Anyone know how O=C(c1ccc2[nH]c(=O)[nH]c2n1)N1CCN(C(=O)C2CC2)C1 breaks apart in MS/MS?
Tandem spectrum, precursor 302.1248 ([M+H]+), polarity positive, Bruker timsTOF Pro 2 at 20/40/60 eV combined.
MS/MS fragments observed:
• 107.0243; 127
• 134.0354; 999
• 161.0460; 167
• 162.0301; 421
• 205.0720; 446
• 216.0885; 238
• 234.0990; 543
• 302.1256; 213
